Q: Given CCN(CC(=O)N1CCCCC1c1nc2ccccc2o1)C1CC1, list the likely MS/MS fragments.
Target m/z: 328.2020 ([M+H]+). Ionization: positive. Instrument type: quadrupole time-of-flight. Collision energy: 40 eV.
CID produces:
Dominant [over 30%]: 98.097 [C6H12N+]
Intermediate [5 to 30%]: 70.065 [C4H8N+], 95.086, 187.087 [C11H11N2O+], 272.141 [C15H18N3O2+]
Minor [up to 5%]: 67.054 [C5H7+], 104.050 [C7H6N+], 126.092 [C7H12NO+], 215.118 [C13H15N2O+], 243.112 [C14H15N2O2+], 326.186
